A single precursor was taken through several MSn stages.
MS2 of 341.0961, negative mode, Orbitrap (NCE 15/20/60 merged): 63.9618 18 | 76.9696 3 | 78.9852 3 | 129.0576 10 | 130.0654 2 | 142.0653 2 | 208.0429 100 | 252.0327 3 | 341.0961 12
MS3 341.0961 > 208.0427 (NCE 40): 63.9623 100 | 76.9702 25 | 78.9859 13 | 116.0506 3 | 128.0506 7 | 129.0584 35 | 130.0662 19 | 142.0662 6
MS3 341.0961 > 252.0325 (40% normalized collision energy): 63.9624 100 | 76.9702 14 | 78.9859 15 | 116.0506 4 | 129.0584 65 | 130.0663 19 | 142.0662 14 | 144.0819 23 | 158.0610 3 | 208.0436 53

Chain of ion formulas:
C18H17N2O3S- -(C8H7NO)-> C10H10NO2S-
Identify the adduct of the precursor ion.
[M-H]-
Suggest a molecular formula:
C18H18N2O3S
Output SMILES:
Cc1ccc(NC(=O)CS(=O)(=O)c2cn(C)c3ccccc23)cc1
